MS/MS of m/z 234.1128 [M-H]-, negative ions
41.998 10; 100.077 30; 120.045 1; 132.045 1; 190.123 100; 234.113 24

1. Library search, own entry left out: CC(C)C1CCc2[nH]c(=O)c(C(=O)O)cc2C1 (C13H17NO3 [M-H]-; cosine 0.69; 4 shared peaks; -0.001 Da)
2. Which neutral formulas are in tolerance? C8H18ClN5O (+0.4 ppm), C7H18N5O2P (+1.1 ppm), C11H19F2NS (-2.3 ppm), C13H17NO3 (-3.3 ppm), C6H14FN7O2 (+3.3 ppm)
3. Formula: C13H17NO3
4. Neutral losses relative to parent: CO2 (carbon dioxide) to 190.123
5. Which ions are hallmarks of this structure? 41.998 = cyanate
6. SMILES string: CC(C)(C)C(=O)NCc1ccc(C(=O)O)cc1
7. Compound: 4-[(2,2-DIMETHYLPROPANAMIDO)METHYL]BENZOIC ACID
8. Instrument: Orbitrap ID-X, MSn scans merged into one pseudo-MS2
9. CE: stepped or merged NCE 20/30/40/60
